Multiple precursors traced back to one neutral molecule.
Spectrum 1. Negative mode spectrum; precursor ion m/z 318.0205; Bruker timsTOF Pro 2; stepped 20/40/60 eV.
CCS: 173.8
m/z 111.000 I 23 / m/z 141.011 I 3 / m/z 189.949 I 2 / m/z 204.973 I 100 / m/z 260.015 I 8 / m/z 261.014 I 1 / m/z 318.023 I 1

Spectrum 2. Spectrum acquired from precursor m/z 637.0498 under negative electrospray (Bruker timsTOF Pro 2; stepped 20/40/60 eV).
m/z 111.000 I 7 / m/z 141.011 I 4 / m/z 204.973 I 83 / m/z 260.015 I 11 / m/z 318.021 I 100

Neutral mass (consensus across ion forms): 319.0278 from 318.0205 as [M-H]-, 319.0285 from 637.0498 as [2M-H]-
{"formula": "C12H14ClNO5S", "fragments": "from the [2M-H]- precursor, 318.021 C12H13ClNO5S-; 260.015 C10H11ClNO3S-; 204.973 C7H6ClO3S-; 141.011 C7H6ClO-; 111.000 C6H4Cl-", "smiles": "C=CCN(CC(=O)O)S(=O)(=O)c1ccc(OC)c(Cl)c1", "name": "2-[N-(prop-2-en-1-yl)-3-chloro-4-methoxybenzenesulfonamido]acetic acid"}
